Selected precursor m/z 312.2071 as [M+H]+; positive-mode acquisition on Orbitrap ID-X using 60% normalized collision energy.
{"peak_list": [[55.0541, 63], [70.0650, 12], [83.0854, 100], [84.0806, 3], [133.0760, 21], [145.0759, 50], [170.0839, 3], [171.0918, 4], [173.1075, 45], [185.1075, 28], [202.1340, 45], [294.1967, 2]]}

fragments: 202.1340 C12H16N3+; 173.1075 C11H13N2+; 145.0759 C9H9N2+; 83.0854 C6H11+; 55.0541 C4H7+
formula: C19H25N3O
smiles: O=C(C1CCCCC1)N1CCCC(c2nc3ccccc3[nH]2)C1
